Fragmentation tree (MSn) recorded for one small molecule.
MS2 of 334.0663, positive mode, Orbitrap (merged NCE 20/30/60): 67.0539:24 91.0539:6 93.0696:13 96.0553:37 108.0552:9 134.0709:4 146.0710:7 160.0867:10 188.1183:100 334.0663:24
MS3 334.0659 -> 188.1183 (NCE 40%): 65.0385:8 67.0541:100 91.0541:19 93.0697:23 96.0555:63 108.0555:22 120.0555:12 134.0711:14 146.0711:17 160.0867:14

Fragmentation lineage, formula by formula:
C14H17BrN5+ -(C3H3BrN2)-> C11H14N3+
Adduct	[M+H]+
Formula	C14H16BrN5
Smiles	Brc1cnn(C2CC3CCC(C2)N3c2ncccn2)c1
